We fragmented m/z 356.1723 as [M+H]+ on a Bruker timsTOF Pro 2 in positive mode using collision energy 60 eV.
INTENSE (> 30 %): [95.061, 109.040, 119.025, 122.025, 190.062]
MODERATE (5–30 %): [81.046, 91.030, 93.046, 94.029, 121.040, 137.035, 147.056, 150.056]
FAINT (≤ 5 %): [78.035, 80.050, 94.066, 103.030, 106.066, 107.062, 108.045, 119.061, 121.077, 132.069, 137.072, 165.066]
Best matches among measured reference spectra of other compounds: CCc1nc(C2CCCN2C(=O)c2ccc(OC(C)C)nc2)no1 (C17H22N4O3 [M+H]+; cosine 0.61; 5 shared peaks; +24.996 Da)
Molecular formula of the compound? C18H21N5O3
Calculated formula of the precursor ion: C18H22N5O3+
Label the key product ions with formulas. 190.062 C9H8N3O2+; 137.035 C6H5N2O2+; 122.025 C6H4NO2+; 121.040 C6H5N2O+; 119.025 C6H3N2O+; 109.040 C5H5N2O+; 95.061 C5H7N2+; 94.029 C5H4NO+
What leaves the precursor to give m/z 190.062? C9H14N2O
Suggested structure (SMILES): O(CC)c1ncccc1-c1nnc(C2CCCOC2c2cnn(C)c2)o1
